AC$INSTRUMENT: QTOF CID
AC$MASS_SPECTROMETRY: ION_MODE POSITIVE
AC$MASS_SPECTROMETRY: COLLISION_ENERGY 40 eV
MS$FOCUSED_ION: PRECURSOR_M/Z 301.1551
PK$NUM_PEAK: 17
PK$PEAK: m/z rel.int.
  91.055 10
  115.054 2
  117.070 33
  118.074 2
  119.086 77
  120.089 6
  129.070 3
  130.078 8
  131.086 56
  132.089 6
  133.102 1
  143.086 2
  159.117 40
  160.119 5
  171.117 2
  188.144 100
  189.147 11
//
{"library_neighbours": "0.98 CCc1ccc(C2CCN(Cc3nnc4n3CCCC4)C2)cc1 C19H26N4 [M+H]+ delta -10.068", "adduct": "[M+H]+", "neutral_mass": "300.1474", "candidate_formulas": "C17H20N2O3 (+1.4 ppm), C8H25N6O2PS (-6.4 ppm), C14H24N2O3S (-9.8 ppm); 33 CHNOPSFCl formulas within 10 ppm", "formula": "C17H20N2O3", "smiles": "CCc1ccc(C2CCN(Cc3nc(C(=O)O)co3)C2)cc1"}
